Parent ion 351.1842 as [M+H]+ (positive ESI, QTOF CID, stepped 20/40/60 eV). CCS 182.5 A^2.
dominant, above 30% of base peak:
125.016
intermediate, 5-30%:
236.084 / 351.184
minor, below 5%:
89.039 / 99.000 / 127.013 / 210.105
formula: C19H27ClN2O2
groups: urea; benzene ring; aryl chloride
smiles: C1(N(Cc2ccccc2Cl)C(=O)NC2CCCOCC2)CCCC1
